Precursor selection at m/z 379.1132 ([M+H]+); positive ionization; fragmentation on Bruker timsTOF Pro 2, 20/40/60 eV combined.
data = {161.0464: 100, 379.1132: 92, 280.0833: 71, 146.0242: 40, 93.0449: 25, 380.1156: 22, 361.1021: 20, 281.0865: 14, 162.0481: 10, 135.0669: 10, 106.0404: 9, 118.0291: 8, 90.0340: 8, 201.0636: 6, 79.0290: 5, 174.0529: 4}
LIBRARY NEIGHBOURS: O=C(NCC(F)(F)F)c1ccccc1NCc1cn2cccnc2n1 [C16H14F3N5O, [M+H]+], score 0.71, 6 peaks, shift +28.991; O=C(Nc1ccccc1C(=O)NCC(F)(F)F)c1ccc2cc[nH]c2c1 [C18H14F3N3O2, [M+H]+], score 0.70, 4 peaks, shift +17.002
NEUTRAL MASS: 378.1052
FORMULA: C16H13F3N6O2
FRAGMENTS: 361.1021 C16H12F3N6O+; 280.0833 C14H10N5O2+; 201.0636 C9H8F3N2+; 174.0529 C8H7F3N+; 146.0242 C8H4NO2+; 135.0669 C6H7N4+; 118.0291 C7H4NO+; 90.0340 C6H4N+
SMILES: Cc1ccnc2nc(C(=O)Nc3cccc(C(=O)NCC(F)(F)F)c3)nn12
